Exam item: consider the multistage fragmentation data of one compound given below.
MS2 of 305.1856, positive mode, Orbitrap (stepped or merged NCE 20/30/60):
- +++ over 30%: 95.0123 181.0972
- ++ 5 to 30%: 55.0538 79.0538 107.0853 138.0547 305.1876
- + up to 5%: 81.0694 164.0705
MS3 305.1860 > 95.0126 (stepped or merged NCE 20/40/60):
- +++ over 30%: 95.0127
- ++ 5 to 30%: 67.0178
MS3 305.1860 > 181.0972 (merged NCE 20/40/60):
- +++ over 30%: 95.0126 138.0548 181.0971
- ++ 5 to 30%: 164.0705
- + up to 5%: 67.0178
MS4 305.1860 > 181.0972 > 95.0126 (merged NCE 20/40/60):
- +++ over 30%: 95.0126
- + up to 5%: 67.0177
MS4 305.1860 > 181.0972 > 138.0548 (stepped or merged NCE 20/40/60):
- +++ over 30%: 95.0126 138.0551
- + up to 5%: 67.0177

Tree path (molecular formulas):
C17H25N2O3+ -(C12H22N2O)-> C5H3O2+
C17H25N2O3+ -(C8H12O)-> C9H13N2O2+ -(C4H10N2)-> C5H3O2+
C17H25N2O3+ -(C8H12O)-> C9H13N2O2+ -(C2H5N)-> C7H8NO2+
Adduct	[M+H]+
Formula	C17H24N2O3
Smiles	O=C(CCC1CCCC1)N1CCN(C(=O)c2ccco2)CC1
